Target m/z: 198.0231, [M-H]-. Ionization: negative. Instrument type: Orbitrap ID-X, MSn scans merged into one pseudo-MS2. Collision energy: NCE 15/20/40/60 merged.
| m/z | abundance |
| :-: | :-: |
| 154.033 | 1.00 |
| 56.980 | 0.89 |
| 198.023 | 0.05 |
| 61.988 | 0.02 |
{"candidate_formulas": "C8H9NO3S (+0.3 ppm), C6H11F2NS2 (+1.4 ppm), C8H7ClFN3 (-4.4 ppm), C9H2FN5 (+4.8 ppm); 5 CHNOPSFCl formulas within 5 ppm", "formula": "C8H9NO3S", "neutral_losses": "CO2 (carbon dioxide) to 154.033", "name": "2-(oxolan-2-yl)-1,3-thiazole-5-carboxylic acid", "smiles": "c1(C2CCCO2)ncc(C(=O)O)s1"}
